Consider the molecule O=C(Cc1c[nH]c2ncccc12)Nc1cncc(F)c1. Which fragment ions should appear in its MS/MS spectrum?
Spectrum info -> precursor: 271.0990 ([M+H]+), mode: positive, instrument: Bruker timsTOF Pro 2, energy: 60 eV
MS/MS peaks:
s > 30 % | 131.0606 [C8H7N2+]
m 5–30 % | 77.0381, 96.0245 [C5H3FN+], 104.0494, 139.0299 [C6H4FN2O+]
w ≤ 5 % | 78.0336 [C5H4N+], 113.0507 [C5H6FN2+], 118.0515 [C7H6N2+]
